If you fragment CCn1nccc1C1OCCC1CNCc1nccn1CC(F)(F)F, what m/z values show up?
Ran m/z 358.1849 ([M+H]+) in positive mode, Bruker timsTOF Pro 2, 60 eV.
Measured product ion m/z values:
mz_values = [81.0451,94.0656,95.0245,109.0762,121.0762,131.0424,151.0482,163.0484,165.1031,167.1180]
intensity_values = [4,2,6,4,5,3,12,100,3,3]
CCS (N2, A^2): 175.3
